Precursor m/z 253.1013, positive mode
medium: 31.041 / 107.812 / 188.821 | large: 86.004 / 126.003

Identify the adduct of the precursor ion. [M+H-CH3OH]+. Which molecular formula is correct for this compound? C13H20N2O3S. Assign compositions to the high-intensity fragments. 126.003 C5H4NOS+, 86.004 C3H4NS+, 31.041 CH5N+. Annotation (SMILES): COCc1ncsc1C(=O)NC1CCCCC1OC. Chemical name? N-(2-methoxycyclohexyl)-4-(methoxymethyl)-1,3-thiazole-5-carboxamide. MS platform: Bruker timsTOF Pro 2. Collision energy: 60 eV. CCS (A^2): 150.0.
